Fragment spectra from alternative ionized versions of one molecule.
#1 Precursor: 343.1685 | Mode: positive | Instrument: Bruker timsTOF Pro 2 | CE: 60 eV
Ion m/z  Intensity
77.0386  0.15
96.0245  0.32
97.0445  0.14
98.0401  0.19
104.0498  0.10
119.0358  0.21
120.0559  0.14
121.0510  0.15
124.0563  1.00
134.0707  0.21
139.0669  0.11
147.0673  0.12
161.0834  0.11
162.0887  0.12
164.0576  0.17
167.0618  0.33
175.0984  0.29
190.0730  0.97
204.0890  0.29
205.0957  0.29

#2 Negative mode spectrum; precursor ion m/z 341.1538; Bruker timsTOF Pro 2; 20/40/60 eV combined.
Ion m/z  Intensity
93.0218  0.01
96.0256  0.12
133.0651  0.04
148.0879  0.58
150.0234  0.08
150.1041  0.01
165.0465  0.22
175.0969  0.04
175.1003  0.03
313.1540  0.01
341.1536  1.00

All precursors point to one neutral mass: 342.1612 from 343.1685 as [M+H]+; 342.1611 from 341.1538 as [M-H]-.
Formula: C17H19FN6O
Fragments: from the [M+H]+ precursor, 205.0957 C9H11N5O+, 190.0730 C8H8N5O+, 167.0618 C8H8FN2O+, 124.0563 C7H7FN+, 96.0245 C5H3FN+
Smiles: CC(NC(=O)c1cc(C(C)(C)C)n2ncnc2n1)c1cncc(F)c1
